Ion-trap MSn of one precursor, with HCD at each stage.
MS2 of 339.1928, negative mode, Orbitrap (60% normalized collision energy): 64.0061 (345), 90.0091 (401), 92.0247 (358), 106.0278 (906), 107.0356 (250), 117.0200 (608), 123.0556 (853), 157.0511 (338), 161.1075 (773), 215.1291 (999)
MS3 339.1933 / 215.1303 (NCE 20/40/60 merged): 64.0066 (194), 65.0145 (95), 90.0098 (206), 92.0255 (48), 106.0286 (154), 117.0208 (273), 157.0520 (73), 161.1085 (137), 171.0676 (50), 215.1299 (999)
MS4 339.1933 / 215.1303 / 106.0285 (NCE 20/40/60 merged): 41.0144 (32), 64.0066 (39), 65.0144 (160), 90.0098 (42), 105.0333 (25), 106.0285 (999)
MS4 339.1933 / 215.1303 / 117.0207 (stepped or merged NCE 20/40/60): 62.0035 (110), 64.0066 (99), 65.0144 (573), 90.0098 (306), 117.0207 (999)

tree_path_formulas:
C18H23N6O-, minus C6H8N2O gives C12H15N4-, minus C8H13 gives C4H2N4-
C18H23N6O-, minus C6H8N2O gives C12H15N4-, minus C7H14 gives C5HN4-
adduct: [M-H]-
formula: C18H24N6O
smiles: CCCC(CCC)C(=O)Nc1c(C#N)cnn1-c1nc(C)cc(C)n1
